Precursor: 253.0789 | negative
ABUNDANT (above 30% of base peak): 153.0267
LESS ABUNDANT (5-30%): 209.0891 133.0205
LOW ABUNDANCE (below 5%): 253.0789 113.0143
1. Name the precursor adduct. [M-H]-
2. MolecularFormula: C12H12F2N2O2
3. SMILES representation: CC(C)C(C(=O)O)n1cnc2cc(F)c(F)cc21
4. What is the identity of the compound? 2-(5,6-difluoro-1H-1,3-benzodiazol-1-yl)-3-methylbutanoic acid
5. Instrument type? Orbitrap ID-X
6. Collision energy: stepped or merged NCE 20/30/60
